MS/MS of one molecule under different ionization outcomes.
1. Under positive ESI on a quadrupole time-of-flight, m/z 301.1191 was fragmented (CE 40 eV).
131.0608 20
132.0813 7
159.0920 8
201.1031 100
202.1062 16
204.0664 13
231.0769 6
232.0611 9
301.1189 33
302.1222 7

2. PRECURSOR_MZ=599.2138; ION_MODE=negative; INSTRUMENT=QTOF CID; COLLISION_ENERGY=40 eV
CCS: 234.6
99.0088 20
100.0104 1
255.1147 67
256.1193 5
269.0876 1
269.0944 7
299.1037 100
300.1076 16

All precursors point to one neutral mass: 300.1118 from 301.1191 as [M+H]+, 300.1105 from 599.2138 as [2M-H]-.
Formula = C16H16N2O4
Fragments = from the [2M-H]- precursor, 299.1037 C16H15N2O4-, 269.0944 C15H13N2O3-, 255.1147 C15H15N2O2-, 99.0088 C4H3O3-
Smiles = o1c(-c2cccc(N3CC(C(=O)O)CC3=O)c2)nc(C)c1C
Name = 1-[3-(4,5-dimethyl-1,3-oxazol-2-yl)phenyl]-5-oxopyrrolidine-3-carboxylic acid
